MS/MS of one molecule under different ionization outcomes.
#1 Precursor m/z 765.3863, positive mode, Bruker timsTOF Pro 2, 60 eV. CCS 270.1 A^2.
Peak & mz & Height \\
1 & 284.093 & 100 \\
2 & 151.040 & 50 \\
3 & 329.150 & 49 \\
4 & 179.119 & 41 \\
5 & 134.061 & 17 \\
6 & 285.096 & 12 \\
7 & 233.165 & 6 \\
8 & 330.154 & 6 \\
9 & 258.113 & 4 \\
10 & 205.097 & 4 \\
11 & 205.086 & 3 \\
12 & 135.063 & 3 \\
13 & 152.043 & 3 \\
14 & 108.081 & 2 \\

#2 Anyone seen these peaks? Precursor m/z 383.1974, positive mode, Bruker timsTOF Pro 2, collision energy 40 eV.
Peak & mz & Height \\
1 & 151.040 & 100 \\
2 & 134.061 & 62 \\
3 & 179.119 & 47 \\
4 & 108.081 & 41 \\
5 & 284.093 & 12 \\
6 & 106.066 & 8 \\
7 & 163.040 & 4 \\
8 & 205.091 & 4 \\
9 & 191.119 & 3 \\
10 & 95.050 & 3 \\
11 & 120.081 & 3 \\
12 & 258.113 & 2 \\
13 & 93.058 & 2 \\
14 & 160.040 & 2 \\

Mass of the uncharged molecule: 382.1895 from 765.3863 as [2M+H]+; 382.1901 from 383.1974 as [M+H]+.
- Neutral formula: C22H26N2O4
- Major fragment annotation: from the [2M+H]+ precursor, 329.150 C18H21N2O4+, 284.093 C16H14NO4+, 179.119 C10H15N2O+, 151.040 C8H7O3+, 134.061 C8H8NO+
- Title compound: 3-[2-(cyclopropylmethoxy)-4-methoxybenzamido]-N-ethyl-4-methylbenzamide
- Structure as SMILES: CCNC(=O)c1ccc(C)c(NC(=O)c2ccc(OC)cc2OCC2CC2)c1
